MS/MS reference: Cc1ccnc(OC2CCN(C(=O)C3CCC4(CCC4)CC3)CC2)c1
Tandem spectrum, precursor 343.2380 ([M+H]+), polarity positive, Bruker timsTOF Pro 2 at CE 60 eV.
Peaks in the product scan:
tall [above 30% of base peak]: m/z 81.071 [C6H9+] 84.082 [C5H10N+] 92.050 [C6H6N+] 110.061 [C6H8NO+]
medium [5-30%]: m/z 67.055 [C5H7+] 79.055 [C6H7+] 123.117 [C9H15+]
short [below 5%]: m/z 65.039 [C5H5+] 77.039 [C6H5+] 82.066 [C5H8N+] 95.086 [C7H11+]
